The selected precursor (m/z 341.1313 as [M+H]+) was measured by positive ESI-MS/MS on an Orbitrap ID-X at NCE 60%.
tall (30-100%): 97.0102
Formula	C19H20N2O2S
Fragments	97.0102 C5H5S+
Rdbe	11
Groups	secondary amine; benzene ring; pyridine; thiophene
Smiles	c1ccc(OCCNCc2ccc(OCc3cccs3)cc2)nc1
